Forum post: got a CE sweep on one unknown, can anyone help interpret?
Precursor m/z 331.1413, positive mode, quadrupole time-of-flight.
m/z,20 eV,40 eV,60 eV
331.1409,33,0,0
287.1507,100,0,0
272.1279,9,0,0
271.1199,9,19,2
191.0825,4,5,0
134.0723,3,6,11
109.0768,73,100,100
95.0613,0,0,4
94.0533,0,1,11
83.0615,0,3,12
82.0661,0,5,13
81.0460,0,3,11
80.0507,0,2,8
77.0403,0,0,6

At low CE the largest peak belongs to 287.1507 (C15H19N4O2+); by high CE, 109.0768 (C6H9N2+) is largest.
Adduct	[M+H]+
Fragments	287.1507 C15H19N4O2+, 271.1199 C14H15N4O2+, 109.0768 C6H9N2+, 94.0533 C5H6N2+, 83.0615 C4H7N2+, 81.0460 C4H5N2+
Formula	C16H18N4O4
Smiles	COc1ccc(-c2noc(=O)n2CCc2ccnn2C)cc1OC
